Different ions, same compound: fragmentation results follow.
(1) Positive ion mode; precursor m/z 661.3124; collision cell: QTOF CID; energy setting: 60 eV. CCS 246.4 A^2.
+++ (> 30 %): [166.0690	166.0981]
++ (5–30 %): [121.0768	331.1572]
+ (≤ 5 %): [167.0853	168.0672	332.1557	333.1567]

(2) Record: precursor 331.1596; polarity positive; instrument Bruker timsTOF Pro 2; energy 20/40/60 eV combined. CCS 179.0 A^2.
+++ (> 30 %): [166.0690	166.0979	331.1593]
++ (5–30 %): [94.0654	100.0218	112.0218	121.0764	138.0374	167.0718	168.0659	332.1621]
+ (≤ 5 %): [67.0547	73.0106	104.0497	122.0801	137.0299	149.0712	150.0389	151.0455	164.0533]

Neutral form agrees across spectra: 330.1526 from 661.3124 as [2M+H]+, 330.1523 from 331.1596 as [M+H]+.
Formula	C17H22N4OS
Fragments	from the [M+H]+ precursor, 166.0979 C8H12N3O+, 166.0690 C9H12NS+, 121.0764 C7H9N2+, 112.0218 C5H6NS+, 100.0218 C4H6NS+
Smiles	N(C(=O)C1CCc2[nH]cnc2C1)C1(c2nc(C)cs2)CCCC1
Name	N-[1-(4-methyl-1,3-thiazol-2-yl)cyclopentyl]-4,5,6,7-tetrahydro-1H-1,3-benzodiazole-5-carboxamide
